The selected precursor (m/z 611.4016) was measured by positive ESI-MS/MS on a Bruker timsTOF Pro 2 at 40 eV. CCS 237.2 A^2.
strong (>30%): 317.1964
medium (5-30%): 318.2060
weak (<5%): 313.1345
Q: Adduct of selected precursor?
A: [2M+Na]+
Q: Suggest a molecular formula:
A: C15H26N4O2
